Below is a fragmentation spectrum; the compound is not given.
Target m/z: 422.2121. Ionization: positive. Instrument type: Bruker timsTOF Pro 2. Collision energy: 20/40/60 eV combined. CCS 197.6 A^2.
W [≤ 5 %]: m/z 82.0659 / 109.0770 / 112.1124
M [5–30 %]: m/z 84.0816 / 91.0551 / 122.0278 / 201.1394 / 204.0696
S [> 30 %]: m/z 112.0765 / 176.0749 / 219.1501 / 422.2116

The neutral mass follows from [M+H]+ as 422.2121 - 1.0073 = 421.2048 Da.
formula_candidates=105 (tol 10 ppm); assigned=C21H31N3O4S; error=+3.1 ppm; rdbe=8
Product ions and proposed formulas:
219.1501 C13H19N2O+, loss of C8H13NO3S
204.0696 C8H14NO3S+, loss of C13H18N2O
201.1394 C13H17N2+, loss of C8H15NO4S
176.0749 C7H14NO2S+, loss of C14H18N2O2
122.0278 C3H8NO2S+, loss of C18H24N2O2
112.0765 C6H10NO+, loss of C15H22N2O3S
91.0551 C7H7+, loss of C14H25N3O4S; benzyl/tropylium
84.0816 C5H10N+, loss of C16H22N2O4S; tetrahydropyridinium (piperidine type)
82.0659 C5H8N+, loss of C16H24N2O4S
Our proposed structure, CCS(=O)(=O)N1CCC(C(=O)N2CCC(C(=O)NCc3ccccc3)CC2)CC1, matches the formula C21H31N3O4S.
